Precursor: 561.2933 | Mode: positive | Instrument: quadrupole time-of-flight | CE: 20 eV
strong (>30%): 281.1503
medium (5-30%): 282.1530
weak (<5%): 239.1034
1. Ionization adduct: [2M+H]+
2. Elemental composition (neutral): C14H20N2O4
3. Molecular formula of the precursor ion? C28H41N4O8+
4. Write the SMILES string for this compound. CC(C)OCC1CN(C(=O)c2cc[nH]c(=O)c2)CCO1
